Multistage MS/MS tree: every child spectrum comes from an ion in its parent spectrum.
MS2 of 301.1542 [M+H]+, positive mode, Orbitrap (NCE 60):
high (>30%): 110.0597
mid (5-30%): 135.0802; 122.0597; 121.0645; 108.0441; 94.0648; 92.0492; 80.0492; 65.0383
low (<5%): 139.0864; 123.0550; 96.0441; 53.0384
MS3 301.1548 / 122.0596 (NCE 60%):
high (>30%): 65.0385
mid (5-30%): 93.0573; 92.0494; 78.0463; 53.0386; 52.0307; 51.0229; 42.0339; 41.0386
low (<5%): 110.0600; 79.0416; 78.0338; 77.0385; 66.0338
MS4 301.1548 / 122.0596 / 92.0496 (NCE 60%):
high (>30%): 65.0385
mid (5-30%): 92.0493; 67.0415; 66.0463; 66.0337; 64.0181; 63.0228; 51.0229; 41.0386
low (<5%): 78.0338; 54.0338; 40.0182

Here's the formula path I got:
C17H21N2O3+, minus C10H13NO2 gives C7H8NO+, minus CH2O gives C6H6N+
Formula: C17H20N2O3
Structural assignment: COc1ccc(CCC(=O)NCc2cccnc2OC)cc1
